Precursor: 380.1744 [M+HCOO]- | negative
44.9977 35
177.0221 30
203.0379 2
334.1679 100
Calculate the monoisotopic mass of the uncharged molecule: 335.1764. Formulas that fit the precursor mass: C18H26ClN3O (-0.7 ppm), C15H29NO5S (-1.3 ppm), C13H23F2N5O3 (-2.1 ppm), C11H23ClFN9 (+3.9 ppm); 13 CHNOPSFCl formulas within 5 ppm. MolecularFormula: C18H26ClN3O. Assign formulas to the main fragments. 334.1679 C18H25ClN3O-; 177.0221 C9H6ClN2-. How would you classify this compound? Aminoquinolines and derivatives. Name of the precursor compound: Hydroxychloroquine. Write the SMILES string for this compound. CCN(CCO)CCCC(C)Nc1ccnc2cc(Cl)ccc12. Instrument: Orbitrap ID-X. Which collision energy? merged NCE 15/20/60.
